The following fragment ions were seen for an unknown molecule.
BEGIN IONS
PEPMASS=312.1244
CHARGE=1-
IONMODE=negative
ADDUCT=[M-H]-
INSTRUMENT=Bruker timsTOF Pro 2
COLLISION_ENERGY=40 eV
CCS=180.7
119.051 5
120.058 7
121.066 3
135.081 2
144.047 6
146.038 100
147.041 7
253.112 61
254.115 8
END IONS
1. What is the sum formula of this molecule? C18H19NO4
2. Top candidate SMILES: c1cc(C(=O)O)ccc1CNC(=O)Cc1cc(C)ccc1OC
3. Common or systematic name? 4-{[2-(2-methoxy-5-methylphenyl)acetamido]methyl}benzoic acid
